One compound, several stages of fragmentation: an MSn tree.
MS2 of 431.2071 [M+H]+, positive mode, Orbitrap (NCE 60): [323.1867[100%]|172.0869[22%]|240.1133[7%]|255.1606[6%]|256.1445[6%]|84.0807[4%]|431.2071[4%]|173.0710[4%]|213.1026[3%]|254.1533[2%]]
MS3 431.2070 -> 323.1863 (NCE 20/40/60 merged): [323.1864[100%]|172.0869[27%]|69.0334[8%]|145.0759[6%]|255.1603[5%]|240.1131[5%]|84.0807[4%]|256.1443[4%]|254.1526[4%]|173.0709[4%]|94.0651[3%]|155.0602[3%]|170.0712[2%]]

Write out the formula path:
C25H27N4O3+ -(C6H4O2)-> C19H23N4O+
Elemental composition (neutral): C25H26N4O3
Enter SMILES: CC1Oc2ccccc2OC1C(=O)Nc1ccc(-c2ccc(N3CCCCC3)nn2)cc1
